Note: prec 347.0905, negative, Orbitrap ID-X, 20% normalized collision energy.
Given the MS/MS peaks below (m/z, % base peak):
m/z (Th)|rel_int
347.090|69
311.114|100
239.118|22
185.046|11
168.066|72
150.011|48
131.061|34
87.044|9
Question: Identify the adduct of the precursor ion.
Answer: [M-H]-
Question: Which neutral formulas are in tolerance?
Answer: C25H16S (+1.5 ppm), C8H22FN6O2PS2 (+3.0 ppm), C16H17ClN4O3 (-3.3 ppm), C13H16F3N4O2P (+4.2 ppm), C16H22ClFO3S (+4.5 ppm); 53 CHNOPSFCl formulas within 5 ppm
Question: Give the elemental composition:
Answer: C16H17ClN4O3
Question: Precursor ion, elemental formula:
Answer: C16H16ClN4O3-
Question: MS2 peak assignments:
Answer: 311.114 C16H15N4O3-; 185.046 C9H5N4O-; 168.066 C8H10NO3-
Question: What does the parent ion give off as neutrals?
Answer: ClH (hydrogen chloride) to 311.114
Question: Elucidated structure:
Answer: O=C(NC1CCC(C(=O)O)CC1)c1cnnn1-c1ccccc1Cl
